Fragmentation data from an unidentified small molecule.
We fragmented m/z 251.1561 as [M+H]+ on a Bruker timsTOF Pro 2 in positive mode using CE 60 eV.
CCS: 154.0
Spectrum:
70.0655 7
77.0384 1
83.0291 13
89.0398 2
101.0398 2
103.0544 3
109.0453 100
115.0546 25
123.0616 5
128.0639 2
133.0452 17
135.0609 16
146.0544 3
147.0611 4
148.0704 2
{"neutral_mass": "250.1481", "precursor_ion": "C14H20FN2O+", "fragments": "135.0609 C9H8F+, 133.0452 C9H6F+, 115.0546 C9H7+, 109.0453 C7H6F+, 70.0655 C4H8N+", "diagnostic_ions": "109.0453 = fluorobenzyl, 70.0655 = pyrrolinium (proline/pyrrolidine immonium)", "formula": "C14H19FN2O", "rdbe": "6", "groups": "amide; primary amine; benzene ring; pyrrolidine; aryl fluoride", "smiles": "CC(N)C(=O)N1CCCC1Cc1cccc(F)c1"}
